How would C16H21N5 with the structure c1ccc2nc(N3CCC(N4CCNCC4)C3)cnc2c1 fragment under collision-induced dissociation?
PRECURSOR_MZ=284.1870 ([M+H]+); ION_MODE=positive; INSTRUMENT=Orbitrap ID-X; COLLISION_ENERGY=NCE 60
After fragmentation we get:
70.0651[41.8] <C4H8N+>
99.0917[48.3] <C5H11N2+>
129.0448[76.7] <C8H5N2+>
158.0715[59.5] <C9H8N3+>
170.0716[36.1] <C10H8N3+>
172.0872[47.0] <C10H10N3+>
198.1029[100.0] <C12H12N3+>
